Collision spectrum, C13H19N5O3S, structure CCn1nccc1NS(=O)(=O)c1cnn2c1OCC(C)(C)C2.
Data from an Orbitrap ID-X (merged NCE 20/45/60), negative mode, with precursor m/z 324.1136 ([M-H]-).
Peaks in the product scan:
BIG PEAKS, 30-100%: m/z 324.1135 [C13H18N5O3S-]
MID-SIZE PEAKS, 5-30%: m/z 88.9703, 197.0141
SMALL PEAKS, 0-5%: m/z 41.9983, 63.9622 [O2S-], 65.0143 [C3HN2-], 65.9983 [C3NO-], 67.0299 [C3H3N2-], 79.9572 [O3S-], 81.0331 [C3H3N3-], 82.0409 [C3H4N3-], 92.0252 [C4H2N3-], 93.0330 [C4H3N3-], 101.9655, 109.0647 [C5H7N3-], 118.0411
